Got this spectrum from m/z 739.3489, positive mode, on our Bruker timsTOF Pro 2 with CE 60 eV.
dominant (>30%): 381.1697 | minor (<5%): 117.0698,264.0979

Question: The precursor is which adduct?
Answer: [2M+Na]+
Question: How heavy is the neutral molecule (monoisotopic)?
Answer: 358.1794
Question: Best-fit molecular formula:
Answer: C22H22N4O
Question: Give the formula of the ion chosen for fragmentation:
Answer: C44H44N8NaO2+
Question: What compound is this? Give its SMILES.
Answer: C=Cc1ccc(Cn2c(=O)n3nc(CC(C)C)nc3c3ccccc32)cc1
